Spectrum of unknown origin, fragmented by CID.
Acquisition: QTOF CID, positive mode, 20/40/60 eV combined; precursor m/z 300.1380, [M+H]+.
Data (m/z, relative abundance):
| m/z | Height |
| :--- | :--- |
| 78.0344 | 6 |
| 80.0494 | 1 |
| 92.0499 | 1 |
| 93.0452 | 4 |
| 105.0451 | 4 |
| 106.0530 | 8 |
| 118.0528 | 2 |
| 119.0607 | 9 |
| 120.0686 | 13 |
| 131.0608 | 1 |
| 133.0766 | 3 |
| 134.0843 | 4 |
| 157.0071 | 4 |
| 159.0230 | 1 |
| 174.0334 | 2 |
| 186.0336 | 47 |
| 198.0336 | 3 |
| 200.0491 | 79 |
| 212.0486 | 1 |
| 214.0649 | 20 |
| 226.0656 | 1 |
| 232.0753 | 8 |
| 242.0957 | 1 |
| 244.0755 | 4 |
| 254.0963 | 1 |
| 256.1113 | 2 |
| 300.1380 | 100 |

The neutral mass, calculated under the [M+H]+ assumption, is 300.1380 - 1.0073 = 299.1307 Da.
My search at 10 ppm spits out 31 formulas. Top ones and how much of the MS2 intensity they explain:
C11H15F2N7O +0.4 ppm, 98%
C13H21N3O3S +1.2 ppm, 99%
C12H23ClFNO4 +2.5 ppm, 96%
C11H23FNO5P +3.1 ppm, 96%
On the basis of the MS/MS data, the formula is C13H21N3O3S (+1.2 ppm; 5 rings and double bonds).
Main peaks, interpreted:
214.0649 C8H12N3O2S+, loss of C5H10O
200.0491 C7H10N3O2S+, loss of C6H12O
186.0336 C6H8N3O2S+, loss of C7H14O
120.0686 C7H8N2+, loss of C6H14NO3S
119.0607 C7H7N2+, loss of C6H15NO3S
Output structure CC(C)C1CN(c2ccc(S(N)(=O)=O)cn2)CCCO1, formula C13H21N3O3S.
